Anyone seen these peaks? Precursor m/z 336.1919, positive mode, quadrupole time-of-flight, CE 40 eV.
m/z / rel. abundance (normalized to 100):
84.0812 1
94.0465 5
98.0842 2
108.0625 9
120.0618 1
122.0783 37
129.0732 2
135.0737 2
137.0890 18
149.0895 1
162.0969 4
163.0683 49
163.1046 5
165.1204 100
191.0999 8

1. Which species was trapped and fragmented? [M+H]+
2. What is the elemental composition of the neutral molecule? C15H27F2N3OS
3. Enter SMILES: CCSC1CCC(NC(=O)N2CCCN(CC(F)F)CC2)C1
